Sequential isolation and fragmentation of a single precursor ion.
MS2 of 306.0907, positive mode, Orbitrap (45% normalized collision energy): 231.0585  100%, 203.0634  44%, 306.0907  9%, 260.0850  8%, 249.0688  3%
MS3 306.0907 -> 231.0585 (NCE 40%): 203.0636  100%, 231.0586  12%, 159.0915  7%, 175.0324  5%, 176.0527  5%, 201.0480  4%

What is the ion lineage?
C14H16N3O3S+ -(C2H5NO2)-> C12H11N2OS+
adduct: [M+H]+
formula: C14H15N3O3S
smiles: Nc1c(C(=O)NCC(=O)O)sc2nc3c(cc12)CCCC3
